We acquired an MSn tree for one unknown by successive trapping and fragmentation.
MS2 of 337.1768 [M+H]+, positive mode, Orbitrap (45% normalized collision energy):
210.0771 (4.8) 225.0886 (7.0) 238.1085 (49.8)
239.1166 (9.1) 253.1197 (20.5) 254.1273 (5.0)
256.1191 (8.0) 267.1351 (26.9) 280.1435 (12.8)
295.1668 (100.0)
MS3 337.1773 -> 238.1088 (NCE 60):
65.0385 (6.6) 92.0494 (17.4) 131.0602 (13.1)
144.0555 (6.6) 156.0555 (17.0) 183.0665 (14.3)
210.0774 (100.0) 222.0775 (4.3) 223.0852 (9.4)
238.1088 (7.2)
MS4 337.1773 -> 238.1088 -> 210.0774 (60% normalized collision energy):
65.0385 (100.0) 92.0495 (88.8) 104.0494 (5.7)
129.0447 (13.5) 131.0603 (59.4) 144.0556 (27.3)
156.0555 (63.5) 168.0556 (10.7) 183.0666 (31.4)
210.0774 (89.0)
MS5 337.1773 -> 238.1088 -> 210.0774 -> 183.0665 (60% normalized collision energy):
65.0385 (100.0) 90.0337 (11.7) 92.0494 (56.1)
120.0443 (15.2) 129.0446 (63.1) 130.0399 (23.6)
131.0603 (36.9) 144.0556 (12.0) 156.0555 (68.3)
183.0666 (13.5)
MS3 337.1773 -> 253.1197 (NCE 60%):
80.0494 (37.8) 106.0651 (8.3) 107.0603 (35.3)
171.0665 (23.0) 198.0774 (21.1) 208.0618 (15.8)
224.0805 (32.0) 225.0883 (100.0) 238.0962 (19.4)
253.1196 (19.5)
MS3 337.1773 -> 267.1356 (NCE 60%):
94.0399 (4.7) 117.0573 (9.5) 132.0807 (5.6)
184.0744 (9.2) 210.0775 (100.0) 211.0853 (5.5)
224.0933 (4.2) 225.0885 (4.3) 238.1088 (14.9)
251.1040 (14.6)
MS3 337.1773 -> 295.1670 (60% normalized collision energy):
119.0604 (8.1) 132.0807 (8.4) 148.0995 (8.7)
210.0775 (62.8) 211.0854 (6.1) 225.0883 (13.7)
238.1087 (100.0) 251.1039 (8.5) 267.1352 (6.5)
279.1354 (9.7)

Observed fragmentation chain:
C18H21N6O+ -(C5H9NO)-> C13H12N5+ -(C2H4)-> C11H8N5+ -(CHN)-> C10H7N4+
C18H21N6O+ -(C5H8O)-> C13H13N6+
C18H21N6O+ -(C4H6O)-> C14H15N6+
C18H21N6O+ -(C2H2O)-> C16H19N6+
{"formula": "C18H20N6O", "smiles": "CCn1cnc2c(Nc3ccc(N(C(C)=O)C4CC4)cc3)ncnc21"}
